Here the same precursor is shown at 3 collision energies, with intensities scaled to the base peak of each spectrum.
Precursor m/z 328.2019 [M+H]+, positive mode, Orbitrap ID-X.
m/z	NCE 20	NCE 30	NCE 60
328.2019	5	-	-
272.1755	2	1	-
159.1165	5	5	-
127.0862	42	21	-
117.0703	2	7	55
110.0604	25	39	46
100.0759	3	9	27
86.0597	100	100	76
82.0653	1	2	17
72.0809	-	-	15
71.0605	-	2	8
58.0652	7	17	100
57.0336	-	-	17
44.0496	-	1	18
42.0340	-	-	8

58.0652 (C3H8N+) becomes the base peak at high energy, while 86.0597 (C4H8NO+) holds that role at low energy.
Fragments	127.0862 C6H11N2O+; 117.0703 C9H9+; 110.0604 C6H8NO+; 100.0759 C5H10NO+; 86.0597 C4H8NO+; 82.0653 C5H8N+; 72.0809 C4H10N+; 58.0652 C3H8N+
Formula	C19H25N3O2
Smiles	CCc1onc(C)c1NC(=O)NCC1CCc2ccccc2CC1
